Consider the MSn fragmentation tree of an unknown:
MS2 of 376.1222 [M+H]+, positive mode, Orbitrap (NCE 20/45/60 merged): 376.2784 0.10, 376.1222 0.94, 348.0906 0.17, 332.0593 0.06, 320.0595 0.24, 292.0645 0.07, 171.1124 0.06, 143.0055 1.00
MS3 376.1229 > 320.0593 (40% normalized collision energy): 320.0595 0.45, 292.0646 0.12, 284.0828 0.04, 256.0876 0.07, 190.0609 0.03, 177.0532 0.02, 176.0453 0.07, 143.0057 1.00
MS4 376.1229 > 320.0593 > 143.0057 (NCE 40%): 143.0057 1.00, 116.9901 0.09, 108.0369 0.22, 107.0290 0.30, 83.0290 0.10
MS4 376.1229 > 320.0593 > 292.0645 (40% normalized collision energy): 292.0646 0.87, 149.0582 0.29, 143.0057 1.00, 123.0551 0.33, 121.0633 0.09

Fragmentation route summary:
C19H20ClFN3O2+ -(C4H8)-> C15H12ClFN3O2+ -(C8H7N3O2)-> C7H5ClF+
C19H20ClFN3O2+ -(C4H8)-> C15H12ClFN3O2+ -(CO)-> C14H12ClFN3O+
Proposed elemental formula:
C19H19ClFN3O2
SMILES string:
CCOc1cc2ncnc(NCc3c(F)cccc3Cl)c2cc1OCC
